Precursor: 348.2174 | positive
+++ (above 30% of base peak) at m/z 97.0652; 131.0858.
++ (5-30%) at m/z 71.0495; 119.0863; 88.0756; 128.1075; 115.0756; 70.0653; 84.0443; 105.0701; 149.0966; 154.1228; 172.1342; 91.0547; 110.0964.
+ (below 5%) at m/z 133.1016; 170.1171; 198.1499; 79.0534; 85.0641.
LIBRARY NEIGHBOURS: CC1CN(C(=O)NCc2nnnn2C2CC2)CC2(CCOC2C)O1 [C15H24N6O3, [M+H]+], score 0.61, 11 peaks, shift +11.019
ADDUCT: [M+H]+
FORMULA: C20H29NO4
FRAGMENTS: 131.0858 C10H11+; 128.1075 C7H14NO+; 119.0863 C9H11+; 115.0756 C6H11O2+; 97.0652 C6H9O+; 88.0756 C4H10NO+; 71.0495 C4H7O+; 70.0653 C4H8N+
GROUPS: amide; alcohol; benzene ring; morpholine
SMILES: Cc1ccc(C(C)C(O)C(=O)N2CC(C)OC3(CCOC3C)C2)cc1
INSTRUMENT: Bruker timsTOF Pro 2
COLLISION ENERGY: 40 eV
CCS: 184.5
